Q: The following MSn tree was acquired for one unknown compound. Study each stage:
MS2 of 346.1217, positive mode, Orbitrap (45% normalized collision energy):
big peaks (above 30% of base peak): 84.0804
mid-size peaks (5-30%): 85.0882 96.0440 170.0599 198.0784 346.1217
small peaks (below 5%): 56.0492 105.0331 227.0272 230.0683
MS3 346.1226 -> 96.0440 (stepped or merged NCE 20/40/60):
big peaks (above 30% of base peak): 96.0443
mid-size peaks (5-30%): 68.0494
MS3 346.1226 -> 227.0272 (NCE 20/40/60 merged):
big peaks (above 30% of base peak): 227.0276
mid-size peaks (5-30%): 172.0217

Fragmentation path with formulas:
C17H20N3O3S+ -(C5H13NO2)-> C12H7N2OS+
Which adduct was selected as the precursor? [M+H]+. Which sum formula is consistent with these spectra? C17H19N3O3S. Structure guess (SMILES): c1ccncc1NC(=O)c1cccc(S(=O)(=O)N2CCCCC2)c1.
